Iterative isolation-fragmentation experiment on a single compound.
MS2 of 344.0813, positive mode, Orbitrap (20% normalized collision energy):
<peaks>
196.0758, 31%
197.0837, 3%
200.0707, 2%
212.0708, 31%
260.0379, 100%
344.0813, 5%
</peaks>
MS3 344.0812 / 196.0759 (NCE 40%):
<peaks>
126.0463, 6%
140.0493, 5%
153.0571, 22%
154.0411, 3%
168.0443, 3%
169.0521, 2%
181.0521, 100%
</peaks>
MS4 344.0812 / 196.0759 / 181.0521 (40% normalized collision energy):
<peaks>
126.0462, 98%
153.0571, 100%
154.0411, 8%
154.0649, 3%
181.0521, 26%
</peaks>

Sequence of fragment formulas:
C15H14N5O3S+, minus C2H4N4O2S gives C13H10NO+, minus CH3 gives C12H7NO+
Adduct	[M+H]+
Formula	C15H13N5O3S
Smiles	c1ccc2c(S(=O)(=O)Nc3ncn[nH]3)ccc3c2c1C(=O)N3CC
